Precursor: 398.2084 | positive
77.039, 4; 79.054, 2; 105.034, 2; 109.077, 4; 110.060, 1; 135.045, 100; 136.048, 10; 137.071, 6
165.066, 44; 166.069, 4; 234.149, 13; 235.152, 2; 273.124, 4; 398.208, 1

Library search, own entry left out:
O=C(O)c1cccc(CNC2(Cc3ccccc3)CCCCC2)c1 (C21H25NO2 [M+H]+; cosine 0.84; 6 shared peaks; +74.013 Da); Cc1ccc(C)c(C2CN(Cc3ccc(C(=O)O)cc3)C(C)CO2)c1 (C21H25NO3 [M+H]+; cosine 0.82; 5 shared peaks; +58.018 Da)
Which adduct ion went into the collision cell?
[M+H]+
Determine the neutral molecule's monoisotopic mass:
397.2002
Chemical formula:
C22H27N3O4
Annotated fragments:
273.124 C15H17N2O3+, 234.149 C14H20NO2+, 165.066 C8H9N2O2+, 137.071 C7H9N2O+, 135.045 C8H7O2+
Telltale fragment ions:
135.045 = methylenedioxybenzyl or methoxybenzoyl, 77.039 = phenyl
Can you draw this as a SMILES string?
Cc1ccn(C)c(=O)c1NC(=O)N(Cc1ccc2c(c1)OCO2)C1CCCCC1
Instrument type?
Bruker timsTOF Pro 2
Energy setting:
stepped 20/40/60 eV
Collision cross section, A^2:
196.2
